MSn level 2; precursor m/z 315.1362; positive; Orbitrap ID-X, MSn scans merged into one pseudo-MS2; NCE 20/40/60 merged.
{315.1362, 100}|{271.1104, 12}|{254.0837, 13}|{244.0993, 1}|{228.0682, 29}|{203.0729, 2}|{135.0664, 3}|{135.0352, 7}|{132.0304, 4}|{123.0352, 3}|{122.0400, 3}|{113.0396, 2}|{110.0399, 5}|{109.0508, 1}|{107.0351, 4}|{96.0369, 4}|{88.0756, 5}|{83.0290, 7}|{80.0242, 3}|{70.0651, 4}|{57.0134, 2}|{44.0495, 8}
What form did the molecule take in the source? [M+H]+
Monoisotopic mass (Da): 314.1291
Formula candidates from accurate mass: C15H15FN6O (-0.7 ppm), C18H14N6 (+3.0 ppm), C14H19FN2O5 (+3.6 ppm), C12H21F3N2O2S (+4.3 ppm), C10H24ClN4O3P (+4.7 ppm); 24 CHNOPSFCl formulas within 5 ppm
Neutral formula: C15H15FN6O
Annotated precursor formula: C15H16FN6O+
Deduced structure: Fc1ccc(Nc2nc(N3CCOCC3)c3[nH]cnc3n2)cc1
